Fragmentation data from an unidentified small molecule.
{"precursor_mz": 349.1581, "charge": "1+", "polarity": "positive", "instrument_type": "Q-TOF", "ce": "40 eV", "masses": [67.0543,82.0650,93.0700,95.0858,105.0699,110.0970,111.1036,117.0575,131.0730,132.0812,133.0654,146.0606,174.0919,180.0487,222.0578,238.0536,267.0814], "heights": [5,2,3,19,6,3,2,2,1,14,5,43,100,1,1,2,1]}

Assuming [M+H]+, what neutral mass results? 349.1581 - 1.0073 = 348.1508 Da.
Mass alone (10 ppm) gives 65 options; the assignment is C18H24N2O3S, error +0.2 ppm, RDBE 8.
Interpretation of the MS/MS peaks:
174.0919 C11H12NO+, loss of C7H13NO2S
146.0606 C9H8NO+, loss of C9H17NO2S
132.0812 C9H10N+, loss of C9H15NO3S
105.0699 C8H9+, loss of C10H16N2O3S
95.0858 C7H11+, loss of C11H14N2O3S
93.0700 C7H9+, loss of C11H16N2O3S
67.0543 C5H7+, loss of C13H18N2O3S
So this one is 1-acetyl-N-[(cyclohex-3-en-1-yl)methyl]-1,2,3,4-tetrahydroquinoline-7-sulfonamide, C18H24N2O3S, with SMILES c1(S(=O)(=O)NCC2CC=CCC2)ccc2c(c1)N(C(C)=O)CCC2.
